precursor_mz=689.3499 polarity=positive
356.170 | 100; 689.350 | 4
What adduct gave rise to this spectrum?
[2M+Na]+
Neutral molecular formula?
C16H23N5O3
MS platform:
Bruker timsTOF Pro 2
Which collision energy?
20 eV
Collision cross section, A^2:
257.7
